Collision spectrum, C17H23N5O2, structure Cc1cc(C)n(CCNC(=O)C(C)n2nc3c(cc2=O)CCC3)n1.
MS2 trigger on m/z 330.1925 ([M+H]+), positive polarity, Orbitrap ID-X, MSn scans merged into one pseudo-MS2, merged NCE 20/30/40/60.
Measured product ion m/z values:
[163.0865,100%] <C9H11N2O+>|[137.0708,35%] <C7H9N2O+>|[65.0385,21%]|[92.0493,13%] <C6H6N+>|[191.0815,12%] <C10H11N2O2+>|[330.1922,6%] <C17H24N5O2+>|[94.0650,4%] <C6H8N+>|[67.0541,4%]|[91.0541,3%]|[118.0650,3%]|[190.1339,3%] <C11H16N3+>|[136.0868,3%] <C7H10N3+>|[80.0493,3%] <C5H6N+>|[135.0915,2%] <C8H11N2+>|[93.0572,2%] <C6H7N+>|[77.0384,2%]
